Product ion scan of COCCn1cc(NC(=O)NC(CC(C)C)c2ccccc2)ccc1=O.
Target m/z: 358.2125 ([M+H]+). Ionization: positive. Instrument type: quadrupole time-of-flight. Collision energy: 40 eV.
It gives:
91.054: I = 217; 105.070: I = 74; 119.024: I = 33; 120.056: I = 81; 132.056: I = 45; 135.056: I = 20; 137.035: I = 24; 137.071: I = 129; 159.061: I = 23; 163.051: I = 1000; 169.098: I = 22; 195.077: I = 107; 215.051: I = 267
Ion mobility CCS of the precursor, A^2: 195.3
